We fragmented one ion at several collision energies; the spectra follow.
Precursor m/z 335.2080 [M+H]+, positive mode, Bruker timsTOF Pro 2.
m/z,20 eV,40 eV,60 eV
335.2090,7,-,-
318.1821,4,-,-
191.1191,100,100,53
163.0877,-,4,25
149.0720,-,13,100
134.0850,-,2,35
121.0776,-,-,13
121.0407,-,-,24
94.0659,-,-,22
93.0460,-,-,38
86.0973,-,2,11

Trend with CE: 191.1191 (C11H15N2O+) dominant early, 149.0720 (C8H9N2O+) dominant late.
1. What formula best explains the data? C17H26N4O3
2. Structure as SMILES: C(C)CN(CC)c1ccc(C(=O)N2CC(OC)CC2C(N)=O)cn1
